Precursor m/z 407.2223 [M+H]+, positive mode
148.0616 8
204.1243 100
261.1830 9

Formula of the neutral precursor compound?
C19H30N6O2S
Product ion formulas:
261.1830 C13H21N6+; 204.1243 C10H14N5+; 148.0616 C6H6N5+
Detected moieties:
sulfonamide
Translate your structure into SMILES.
CC(C)(C)c1nnc2ccc(N3CC(N(C)S(=O)(=O)C4CCCCC4)C3)nn12
MS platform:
Orbitrap ID-X
Which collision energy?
NCE 60%
